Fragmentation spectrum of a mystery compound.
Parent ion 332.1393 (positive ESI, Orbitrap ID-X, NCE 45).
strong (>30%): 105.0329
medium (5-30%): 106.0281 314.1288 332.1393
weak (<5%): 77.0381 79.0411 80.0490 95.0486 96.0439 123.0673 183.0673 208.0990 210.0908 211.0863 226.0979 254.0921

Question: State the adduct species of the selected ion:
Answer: [M+H]+
Question: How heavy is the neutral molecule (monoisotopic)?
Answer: 331.1321
Question: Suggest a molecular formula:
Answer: C20H17N3O2
Question: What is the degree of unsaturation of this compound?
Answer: 14
Question: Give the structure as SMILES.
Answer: Cc1cc(NC(=O)c2ccncc2)ccc1NC(=O)c1ccccc1
